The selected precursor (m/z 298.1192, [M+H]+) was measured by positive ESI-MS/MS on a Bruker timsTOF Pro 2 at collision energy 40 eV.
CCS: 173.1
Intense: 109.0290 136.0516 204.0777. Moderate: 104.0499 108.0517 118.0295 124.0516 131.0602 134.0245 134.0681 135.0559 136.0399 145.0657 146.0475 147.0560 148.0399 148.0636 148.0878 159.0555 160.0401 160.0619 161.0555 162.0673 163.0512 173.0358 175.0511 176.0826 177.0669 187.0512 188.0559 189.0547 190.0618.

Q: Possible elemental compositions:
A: C9H21ClN5O2P (-0.7 ppm), C13H16FN3O4 (-1.9 ppm), C16H15N3O3 (+2.0 ppm), C15H20ClNO3 (-4.2 ppm), C11H15F4N3O2 (+6.3 ppm); 32 CHNOPSFCl formulas within 10 ppm
Q: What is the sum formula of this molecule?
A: C16H15N3O3
Q: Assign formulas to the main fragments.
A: 204.0777 C10H10N3O2+, 187.0512 C10H7N2O2+, 175.0511 C9H7N2O2+, 124.0516 C5H6N3O+, 109.0290 C6H5O2+
Q: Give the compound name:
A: N-(1-methyl-1H-pyrazol-4-yl)-3-(phenoxymethyl)furan-2-carboxamide
Q: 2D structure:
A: Cn1cc(NC(=O)c2occc2COc2ccccc2)cn1
